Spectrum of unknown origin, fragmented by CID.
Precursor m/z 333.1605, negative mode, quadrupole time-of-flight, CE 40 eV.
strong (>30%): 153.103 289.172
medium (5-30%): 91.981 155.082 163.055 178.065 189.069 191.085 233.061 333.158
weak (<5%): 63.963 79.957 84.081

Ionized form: [M-H]-. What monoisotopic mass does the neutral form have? 334.1675. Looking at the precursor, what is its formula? C13H25N4O4S-. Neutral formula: C13H26N4O4S. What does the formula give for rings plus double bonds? 3. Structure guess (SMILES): CCC(C(=O)O)N1CCN(S(=O)(=O)N2CCN(C)CC2)CC1.
